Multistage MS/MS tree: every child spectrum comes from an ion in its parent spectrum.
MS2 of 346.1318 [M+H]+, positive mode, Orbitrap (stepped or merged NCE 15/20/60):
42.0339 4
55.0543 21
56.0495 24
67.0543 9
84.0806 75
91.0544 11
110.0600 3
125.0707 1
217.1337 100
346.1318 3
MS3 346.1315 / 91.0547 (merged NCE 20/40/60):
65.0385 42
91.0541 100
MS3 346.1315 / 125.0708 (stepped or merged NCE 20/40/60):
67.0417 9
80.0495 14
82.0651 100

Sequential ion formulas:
C18H21ClN3O2+, minus C11H14ClN3O2 gives C7H7+
C18H21ClN3O2+, minus C12H12ClNO gives C6H9N2O+
Q: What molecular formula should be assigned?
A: C18H20ClN3O2
Q: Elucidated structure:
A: O=C(NCc1ccccc1)N1CCC(Oc2ncccc2Cl)CC1
